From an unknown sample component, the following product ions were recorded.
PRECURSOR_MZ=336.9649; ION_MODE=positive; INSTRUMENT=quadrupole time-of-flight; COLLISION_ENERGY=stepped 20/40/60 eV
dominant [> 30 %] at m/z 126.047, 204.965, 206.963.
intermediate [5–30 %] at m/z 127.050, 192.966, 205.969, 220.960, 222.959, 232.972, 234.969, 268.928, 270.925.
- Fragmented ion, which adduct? [M+H]+
- Formula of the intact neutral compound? C13H9BrN2O2S
- Structure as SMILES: c1(S(=O)(=O)n2cccn2)ccc(Br)c2ccccc12
